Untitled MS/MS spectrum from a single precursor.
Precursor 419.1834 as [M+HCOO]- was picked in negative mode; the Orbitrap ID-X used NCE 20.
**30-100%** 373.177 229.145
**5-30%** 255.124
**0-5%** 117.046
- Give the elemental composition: C21H22N6O
- Inferred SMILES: CN1CCC(NC(=O)Nc2ccc(C#N)cc2)CC1c1nc2ccccc2[nH]1
- Which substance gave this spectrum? Glasdegib
